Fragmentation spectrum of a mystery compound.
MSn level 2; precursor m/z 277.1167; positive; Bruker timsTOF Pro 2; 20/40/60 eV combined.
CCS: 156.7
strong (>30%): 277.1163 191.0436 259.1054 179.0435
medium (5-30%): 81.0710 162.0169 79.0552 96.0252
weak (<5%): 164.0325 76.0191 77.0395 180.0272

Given [M+H]+, one obtains M = 277.1167 - 1.0073 = 276.1094 Da.
Neutral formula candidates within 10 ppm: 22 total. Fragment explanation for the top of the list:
C12H15F3N2O2 +3.1 ppm, 100%
C10H12N8O2 +4.0 ppm, 98%
C12H18F2N2OS -5.0 ppm, 99%
C15H14F2N2O +7.3 ppm, 100%
Spectrum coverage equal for C12H15F3N2O2 and C15H14F2N2O. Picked C12H15F3N2O2, +3.1 ppm, RDBE 5.
Fragment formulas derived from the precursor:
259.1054 C12H14F3N2O+, loss of water (H2O)
191.0436 C7H6F3N2O+, loss of C5H10O
179.0435 C6H6F3N2O+, loss of C6H10O
162.0169 C6H3F3NO+, loss of C6H13NO
81.0710 C6H9+, loss of C6H7F3N2O2
Interpreted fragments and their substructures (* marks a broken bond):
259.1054 *C1CCC(CNc2ccc(OC(F)(F)F)cn2)C1
191.0436 *CNc1ccc(OC(F)(F)F)cn1
179.0435 *Nc1ccc(OC(F)(F)F)cn1
162.0169 *c1ccc(OC(F)(F)F)cn1
The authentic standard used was 3-({[5-(trifluoromethoxy)pyridin-2-yl]amino}methyl)cyclopentan-1-ol, C12H15F3N2O2, SMILES OC1CCC(CNc2ccc(OC(F)(F)F)cn2)C1.
